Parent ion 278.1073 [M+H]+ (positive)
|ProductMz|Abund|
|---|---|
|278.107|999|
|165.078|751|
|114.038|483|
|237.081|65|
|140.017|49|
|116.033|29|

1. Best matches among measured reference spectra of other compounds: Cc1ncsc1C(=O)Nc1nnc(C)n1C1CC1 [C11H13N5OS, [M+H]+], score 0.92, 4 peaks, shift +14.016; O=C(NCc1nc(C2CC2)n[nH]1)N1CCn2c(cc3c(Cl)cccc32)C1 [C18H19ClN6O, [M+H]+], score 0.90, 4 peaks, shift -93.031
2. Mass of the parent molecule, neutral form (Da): 277.0997
3. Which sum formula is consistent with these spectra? C12H15N5OS
4. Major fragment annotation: 165.078 C7H9N4O+, 140.017 C6H6NOS+, 114.038 C5H8NS+
5. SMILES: n1c(C)sc(C(=O)Nc2nnc3n2CCCC3)c1C
6. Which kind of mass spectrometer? Bruker timsTOF Pro 2
7. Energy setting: 20 eV
8. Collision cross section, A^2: 163.6
